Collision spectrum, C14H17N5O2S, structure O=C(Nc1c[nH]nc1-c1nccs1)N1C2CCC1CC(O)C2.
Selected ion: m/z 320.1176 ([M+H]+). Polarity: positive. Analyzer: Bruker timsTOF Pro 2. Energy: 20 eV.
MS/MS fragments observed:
128.1074:464[C7H14NO+] 193.0185:999[C7H5N4OS+] 195.0151:69 320.1175:88[C14H18N5O2S+]
CCS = 173.7
